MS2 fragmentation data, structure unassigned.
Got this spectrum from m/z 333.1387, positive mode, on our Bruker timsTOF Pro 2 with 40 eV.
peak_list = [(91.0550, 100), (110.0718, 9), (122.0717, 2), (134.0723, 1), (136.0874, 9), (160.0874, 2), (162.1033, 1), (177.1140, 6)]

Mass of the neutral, [M+H]+ basis: 333.1387 - 1.0073 = 332.1314 Da
Mass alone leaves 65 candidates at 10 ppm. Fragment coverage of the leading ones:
C9H20N10S2 +0.1 ppm, 100%
C14H14F2N8 +1.4 ppm, 100%
C11H15F3N8O -2.0 ppm, 100%
C16H20N4O2S +2.2 ppm, 100%
C15H24O6S +6.2 ppm, 100%
C16H20N4O2S and C9H20N10S2 explain the fragments about equally well. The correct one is C16H20N4O2S (+2.2 ppm, RDBE 9).
Going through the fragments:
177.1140 C9H13N4+, loss of C7H8O2S
136.0874 C7H10N3+, loss of C9H11NO2S
110.0718 C5H8N3+, loss of C11H13NO2S
91.0550 C7H7+, loss of C9H14N4O2S; benzyl/tropylium
Product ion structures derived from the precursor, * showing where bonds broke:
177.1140 *N1CCN(c2nccc(C)n2)CC1
110.0718 *N(*)c1nccc(C)n1
91.0550 *Cc1ccccc1
Compound: 4-methyl-2-(4-phenylmethanesulfonylpiperazin-1-yl)pyrimidine. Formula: C16H20N4O2S. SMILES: Cc1ccnc(N2CCN(S(=O)(=O)Cc3ccccc3)CC2)n1.
